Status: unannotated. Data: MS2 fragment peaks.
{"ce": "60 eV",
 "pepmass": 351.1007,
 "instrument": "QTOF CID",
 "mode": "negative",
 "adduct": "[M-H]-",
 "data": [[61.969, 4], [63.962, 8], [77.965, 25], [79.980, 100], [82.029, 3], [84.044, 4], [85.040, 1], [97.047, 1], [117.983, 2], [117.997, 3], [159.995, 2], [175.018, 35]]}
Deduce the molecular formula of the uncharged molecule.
C16H20N2O5S
Proposed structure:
Cc1ccc(CC(CNS(=O)(=O)c2c(C)noc2C)C(=O)O)cc1
